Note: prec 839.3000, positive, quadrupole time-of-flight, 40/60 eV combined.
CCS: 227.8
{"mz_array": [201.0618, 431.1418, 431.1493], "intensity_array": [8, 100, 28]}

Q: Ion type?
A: [2M+Na]+
Q: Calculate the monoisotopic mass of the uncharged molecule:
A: 408.1541
Q: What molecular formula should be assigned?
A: C20H28N2O3S2
